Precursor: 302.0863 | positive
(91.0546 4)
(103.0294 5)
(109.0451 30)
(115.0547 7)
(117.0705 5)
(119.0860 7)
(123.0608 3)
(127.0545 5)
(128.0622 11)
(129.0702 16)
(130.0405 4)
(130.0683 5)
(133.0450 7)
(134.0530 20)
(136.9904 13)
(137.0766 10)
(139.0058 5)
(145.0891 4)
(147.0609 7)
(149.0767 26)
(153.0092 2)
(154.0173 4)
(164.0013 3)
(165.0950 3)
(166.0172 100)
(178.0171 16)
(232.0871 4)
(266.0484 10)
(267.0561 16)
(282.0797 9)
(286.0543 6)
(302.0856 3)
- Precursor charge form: [M+H]+
- Possible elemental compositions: C13H16FNO4S (+2.0 ppm), C14H12FN5S (-2.4 ppm), C16H13ClFN3 (+2.7 ppm), C11H18F3NOS2 (+2.8 ppm), C11H13F2N5OS (-6.2 ppm); 42 CHNOPSFCl formulas within 10 ppm
- Proposed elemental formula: C16H13ClFN3
- Which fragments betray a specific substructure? 109.0451 = fluorobenzyl
- Moieties: nitrile, benzene ring, pyridine, aryl fluoride, aryl chloride
- Proposed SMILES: Cc1cc(F)cc2c1CN(c1ncc(C#N)cc1Cl)CC2
- Instrument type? Bruker timsTOF Pro 2
- Collision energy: 40 eV
- Collision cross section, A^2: 169.4
